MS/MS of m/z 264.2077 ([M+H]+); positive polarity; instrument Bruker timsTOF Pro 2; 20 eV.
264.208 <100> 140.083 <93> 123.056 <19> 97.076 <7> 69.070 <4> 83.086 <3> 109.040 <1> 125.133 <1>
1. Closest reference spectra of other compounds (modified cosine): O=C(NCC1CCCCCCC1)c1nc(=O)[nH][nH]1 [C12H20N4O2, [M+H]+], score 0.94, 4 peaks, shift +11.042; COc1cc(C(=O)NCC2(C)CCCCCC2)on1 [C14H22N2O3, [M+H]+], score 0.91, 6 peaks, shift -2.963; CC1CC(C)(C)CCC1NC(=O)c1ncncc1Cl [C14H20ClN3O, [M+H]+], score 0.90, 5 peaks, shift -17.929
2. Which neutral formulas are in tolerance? C12H26FN3O2 (-1.8 ppm), C15H25N3O (+2.5 ppm), C13H30NO2P (-3.8 ppm); 5 CHNOPSFCl formulas within 10 ppm
3. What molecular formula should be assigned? C15H25N3O
4. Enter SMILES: CCC(NC(=O)c1cnn(C)c1C)C1CCCCC1
5. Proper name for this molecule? N-(1-cyclohexylpropyl)-1,5-dimethyl-1H-pyrazole-4-carboxamide
